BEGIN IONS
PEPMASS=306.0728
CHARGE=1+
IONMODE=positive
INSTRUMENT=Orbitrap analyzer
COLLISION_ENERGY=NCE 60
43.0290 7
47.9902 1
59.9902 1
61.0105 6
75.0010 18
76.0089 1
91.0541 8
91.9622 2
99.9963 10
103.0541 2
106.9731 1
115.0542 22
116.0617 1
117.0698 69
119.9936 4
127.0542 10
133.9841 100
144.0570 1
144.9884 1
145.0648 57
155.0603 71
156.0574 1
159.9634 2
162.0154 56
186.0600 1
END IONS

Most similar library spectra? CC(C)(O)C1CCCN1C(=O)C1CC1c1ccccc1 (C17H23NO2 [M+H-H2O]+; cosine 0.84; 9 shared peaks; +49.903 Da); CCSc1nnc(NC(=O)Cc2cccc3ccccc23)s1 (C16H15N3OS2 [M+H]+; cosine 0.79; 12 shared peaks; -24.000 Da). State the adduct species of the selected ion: [M+H]+. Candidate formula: C14H15N3OS2. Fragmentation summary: 145.0648 C10H9O+, 133.9841 C2H4N3S2+, 117.0698 C9H9+. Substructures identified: amide, thioether, benzene ring. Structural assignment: CCSc1nnc(NC(=O)C2CC2c2ccccc2)s1.
